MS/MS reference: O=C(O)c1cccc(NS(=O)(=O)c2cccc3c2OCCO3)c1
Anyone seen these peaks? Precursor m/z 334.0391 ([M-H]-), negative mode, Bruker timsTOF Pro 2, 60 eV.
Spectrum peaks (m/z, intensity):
mz,intensity
79.019,55
79.021,42
91.020,166
91.043,202
92.026,180
92.051,40
95.013,62
105.035,36
108.022,473
109.030,260
123.009,140
124.017,54
133.030,416
135.046,999
142.065,48
170.060,44
Ion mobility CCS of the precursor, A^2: 169.8
